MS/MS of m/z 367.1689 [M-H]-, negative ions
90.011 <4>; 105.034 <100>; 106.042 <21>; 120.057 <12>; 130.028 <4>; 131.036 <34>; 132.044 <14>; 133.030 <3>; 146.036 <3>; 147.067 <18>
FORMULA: C19H21FN6O
GROUPS: amide, aniline nitrogen, benzene ring, piperidine, pyrazole, aryl fluoride
NAME: N-[1-(3-fluorophenyl)piperidin-3-yl]-1'-methyl-1H,1'H-[3,4'-bipyrazole]-4-carboxamide
SMILES: Cn1cc(-c2n[nH]cc2C(=O)NC2CCCN(c3cccc(F)c3)C2)cn1
INSTRUMENT: Bruker timsTOF Pro 2
COLLISION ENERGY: 60 eV
CCS: 197.2
